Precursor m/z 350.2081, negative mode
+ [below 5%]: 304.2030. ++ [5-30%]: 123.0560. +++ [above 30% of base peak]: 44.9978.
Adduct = [M+HCOO]-
Formula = C17H27N3O2
Smiles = Cn1nccc1C1(O)CN(C(=O)CCCC2CCCCC2)C1
Instrument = Orbitrap ID-X
Collision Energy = NCE 20
